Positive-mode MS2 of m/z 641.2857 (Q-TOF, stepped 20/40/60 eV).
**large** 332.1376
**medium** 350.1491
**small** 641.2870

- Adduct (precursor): [2M+Na]+
- Formula: C18H19N3O2
